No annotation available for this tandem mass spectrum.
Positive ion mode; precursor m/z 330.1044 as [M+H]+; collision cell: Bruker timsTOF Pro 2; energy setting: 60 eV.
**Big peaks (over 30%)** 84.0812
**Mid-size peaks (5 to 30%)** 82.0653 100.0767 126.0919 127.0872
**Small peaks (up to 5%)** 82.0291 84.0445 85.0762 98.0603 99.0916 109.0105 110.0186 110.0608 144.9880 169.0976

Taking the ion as [M+H]+, the neutral mass is 330.1044 - 1.0073 = 329.0971 Da.
63 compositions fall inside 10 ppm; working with C14H20ClN3O2S (+2.0 ppm; RDBE 6).
Interpretation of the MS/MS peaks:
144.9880 C6H6ClS+, loss of C8H15N3O2
127.0872 C6H11N2O+, loss of C8H10ClNOS
126.0919 C7H12NO+, loss of C7H9ClN2OS
110.0186 C6H6S+, loss of C8H15ClN3O2
100.0767 C5H10NO+, loss of C9H11ClN2OS
84.0812 C5H10N+, loss of C9H11ClN2O2S; tetrahydropyridinium (piperidine type)
82.0653 C5H8N+, loss of C9H13ClN2O2S
Give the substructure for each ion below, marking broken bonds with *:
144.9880 *CCc1ccc(Cl)s1
126.0919 *CCCC(C*)NC(C)=O
110.0186 *CCc1ccc(*)s1
84.0812 *C1CCCN(*)C1
Everything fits CC(=O)NC1CCCN(C(=O)NCCc2ccc(Cl)s2)C1, a C14H20ClN3O2S molecule.
Stereochemistry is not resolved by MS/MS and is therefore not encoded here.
